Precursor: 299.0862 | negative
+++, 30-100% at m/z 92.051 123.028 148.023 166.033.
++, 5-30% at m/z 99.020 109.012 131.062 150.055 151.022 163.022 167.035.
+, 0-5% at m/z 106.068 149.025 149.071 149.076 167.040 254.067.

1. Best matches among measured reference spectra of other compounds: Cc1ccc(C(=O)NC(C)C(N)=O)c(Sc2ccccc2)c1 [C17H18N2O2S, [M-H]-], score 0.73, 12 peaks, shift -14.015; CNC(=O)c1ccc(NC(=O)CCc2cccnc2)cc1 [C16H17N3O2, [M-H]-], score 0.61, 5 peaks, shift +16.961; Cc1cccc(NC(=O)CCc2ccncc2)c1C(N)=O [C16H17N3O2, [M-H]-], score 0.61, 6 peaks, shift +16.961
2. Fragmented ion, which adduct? [M-H]-
3. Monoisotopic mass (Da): 300.0932
4. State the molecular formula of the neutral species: C16H16N2O2S
5. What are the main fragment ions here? 166.033 C8H8NOS-, 163.022 C9H7OS-, 151.022 C8H7OS-, 148.023 C8H6NS-, 131.062 C8H7N2-, 123.028 C7H7S-, 109.012 C6H5S-, 99.020 C3H3N2O2-
6. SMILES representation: S(c1ccccc1)c1cc(C)ccc1C(=O)NCC(N)=O
7. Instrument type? Bruker timsTOF Pro 2
8. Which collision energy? 40 eV
9. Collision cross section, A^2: 167.1
